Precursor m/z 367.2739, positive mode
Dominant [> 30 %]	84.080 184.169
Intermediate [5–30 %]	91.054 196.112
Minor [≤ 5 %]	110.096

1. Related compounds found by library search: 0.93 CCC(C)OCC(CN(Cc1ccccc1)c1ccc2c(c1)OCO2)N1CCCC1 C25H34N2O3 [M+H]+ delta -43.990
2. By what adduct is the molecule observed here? [M+H]+
3. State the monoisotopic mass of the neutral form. 366.2671
4. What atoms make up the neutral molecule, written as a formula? C24H34N2O
5. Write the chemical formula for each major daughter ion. 196.112 C14H14N+, 184.169 C11H22NO+, 84.080 C5H10N+
6. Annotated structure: CC(C)COCC(CN(Cc1ccccc1)c1ccccc1)N1CCCC1
7. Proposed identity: bepridil
8. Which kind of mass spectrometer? Orbitrap ID-X
9. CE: NCE 30
